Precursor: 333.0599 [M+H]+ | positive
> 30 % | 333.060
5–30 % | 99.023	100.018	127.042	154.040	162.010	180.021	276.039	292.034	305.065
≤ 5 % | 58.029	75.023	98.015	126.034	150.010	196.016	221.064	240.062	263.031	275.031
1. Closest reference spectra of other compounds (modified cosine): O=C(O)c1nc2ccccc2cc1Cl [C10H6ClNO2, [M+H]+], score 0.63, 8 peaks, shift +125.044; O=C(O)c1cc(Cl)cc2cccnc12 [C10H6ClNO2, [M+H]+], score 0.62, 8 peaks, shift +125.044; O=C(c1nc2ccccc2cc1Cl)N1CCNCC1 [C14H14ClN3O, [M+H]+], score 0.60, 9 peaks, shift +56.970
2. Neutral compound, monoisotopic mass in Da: 332.0528
3. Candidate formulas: C17H11ClF2N2O (-0.5 ppm), C11H13ClN4O6 (+0.8 ppm), C8H15F2N4O4PS (+2.0 ppm), C13H12F3N2O3P (-3.4 ppm); 53 CHNOPSFCl formulas within 5 ppm
4. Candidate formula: C17H11ClF2N2O
5. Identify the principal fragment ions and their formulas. 276.039 C15H9ClF2N+; 162.010 C9H5ClN+; 127.042 C9H5N+
6. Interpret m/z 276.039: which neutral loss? C2H3NO
7. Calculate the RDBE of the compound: 12
8. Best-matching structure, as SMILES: CNC(=O)c1cc(-c2c(F)cccc2F)nc2ccc(Cl)cc12
9. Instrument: Orbitrap ID-X, MSn scans merged into one pseudo-MS2
10. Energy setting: merged NCE 20/40/60
